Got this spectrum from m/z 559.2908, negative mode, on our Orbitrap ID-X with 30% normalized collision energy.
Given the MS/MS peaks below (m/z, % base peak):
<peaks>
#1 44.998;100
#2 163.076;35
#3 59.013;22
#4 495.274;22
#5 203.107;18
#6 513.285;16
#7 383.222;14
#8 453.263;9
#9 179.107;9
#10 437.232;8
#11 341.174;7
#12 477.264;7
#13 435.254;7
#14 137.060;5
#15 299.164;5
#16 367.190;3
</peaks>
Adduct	[M+HCOO]-
Formula	C30H42O7
Smiles	CC(C)(O)C=CC(=O)C(C)(O)C1C(O)CC2(C)C3CC=C4C(C=C(O)C(=O)C4(C)C)C3(C)C(=O)CC12C
Name	Cucurbitacin I
Reported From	Ecballium elaterium, Bryonia dioica, Bryonia alba, Cucurbita maxima and 7 more
